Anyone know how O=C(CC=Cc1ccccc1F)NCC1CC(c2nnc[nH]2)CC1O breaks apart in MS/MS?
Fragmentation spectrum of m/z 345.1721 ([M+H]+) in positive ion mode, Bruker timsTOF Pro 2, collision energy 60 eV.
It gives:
MZ | 148.088 | 115.055 | 135.062 | 120.057 | 109.046 | 133.064 | 133.046 | 79.055 | 77.039 | 94.066 | 145.046 | 70.041
I(rel) | 100.0 | 74.5 | 74.4 | 62.6 | 49.0 | 45.3 | 44.6 | 27.6 | 22.7 | 12.7 | 9.4 | 7.6
